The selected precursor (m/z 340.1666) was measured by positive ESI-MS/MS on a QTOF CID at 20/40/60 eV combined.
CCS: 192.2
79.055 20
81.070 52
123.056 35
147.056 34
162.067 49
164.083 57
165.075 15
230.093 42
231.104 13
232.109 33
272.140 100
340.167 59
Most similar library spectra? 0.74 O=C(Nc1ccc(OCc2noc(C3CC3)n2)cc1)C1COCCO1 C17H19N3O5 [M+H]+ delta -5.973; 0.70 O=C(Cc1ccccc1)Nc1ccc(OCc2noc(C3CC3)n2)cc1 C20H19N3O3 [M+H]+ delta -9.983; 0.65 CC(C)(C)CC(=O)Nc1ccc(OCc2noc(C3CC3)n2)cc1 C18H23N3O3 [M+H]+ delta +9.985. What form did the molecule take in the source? [M+H]+. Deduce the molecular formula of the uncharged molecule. C19H21N3O3. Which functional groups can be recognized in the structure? amide, benzene ring. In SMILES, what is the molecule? O=C(Nc1ccc(OCc2noc(C3CC3)n2)cc1)C1CC=CCC1. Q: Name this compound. N-{4-[(5-cyclopropyl-1,2,4-oxadiazol-3-yl)methoxy]phenyl}cyclohex-3-ene-1-carboxamide.
